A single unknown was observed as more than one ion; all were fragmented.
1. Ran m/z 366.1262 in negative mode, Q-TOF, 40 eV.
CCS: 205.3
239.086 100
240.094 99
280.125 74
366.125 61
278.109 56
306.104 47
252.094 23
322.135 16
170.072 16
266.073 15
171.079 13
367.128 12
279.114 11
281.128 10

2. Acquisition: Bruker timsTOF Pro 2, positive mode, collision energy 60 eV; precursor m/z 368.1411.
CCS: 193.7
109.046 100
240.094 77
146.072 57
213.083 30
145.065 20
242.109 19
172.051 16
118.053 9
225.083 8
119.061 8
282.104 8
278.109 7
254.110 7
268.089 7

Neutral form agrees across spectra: 367.1335 from 366.1262 as [M-H]-, 367.1338 from 368.1411 as [M+H]+.
{"formula": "C20H18FN3O3", "fragments": "from the [M-H]- precursor, 306.104 C18H13FN3O-; 280.125 C17H15FN3-; 278.109 C17H13FN3-; 252.094 C15H11FN3-; 240.094 C14H11FN3-", "smiles": "O=C(CC1COC(=O)C1)Nc1ccc2[nH]c(Cc3ccc(F)cc3)nc2c1"}
